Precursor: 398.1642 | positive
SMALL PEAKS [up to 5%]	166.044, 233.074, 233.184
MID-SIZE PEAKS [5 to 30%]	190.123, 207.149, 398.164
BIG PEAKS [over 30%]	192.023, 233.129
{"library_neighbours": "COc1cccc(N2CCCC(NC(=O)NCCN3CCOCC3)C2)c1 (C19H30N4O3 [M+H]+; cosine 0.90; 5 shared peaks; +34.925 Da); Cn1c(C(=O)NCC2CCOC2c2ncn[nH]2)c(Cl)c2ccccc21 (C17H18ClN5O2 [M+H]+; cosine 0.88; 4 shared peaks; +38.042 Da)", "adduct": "[M+H]+", "formula": "C20H23N5O2S", "fragments": "233.129 C13H17N2O2+, 207.149 C12H19N2O+, 192.023 C8H6N3OS+, 190.123 C12H16NO+, 166.044 C7H8N3S+", "smiles": "CNc1c(C(=O)NCCc2ccccc2N2CCOCC2)sc2nccnc12", "instrument": "Orbitrap ID-X", "collision_energy": "NCE 20"}
